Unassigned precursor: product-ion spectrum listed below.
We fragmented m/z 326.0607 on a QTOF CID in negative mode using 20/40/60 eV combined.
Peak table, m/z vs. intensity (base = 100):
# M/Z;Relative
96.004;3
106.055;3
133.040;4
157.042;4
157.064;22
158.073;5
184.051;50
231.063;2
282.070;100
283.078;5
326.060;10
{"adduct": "[M-H]-", "formula": "C16H13N3O3S", "smiles": "C(=O)(O)c1ccn(-c2ccc(NC(=O)Cc3cccs3)cc2)n1"}
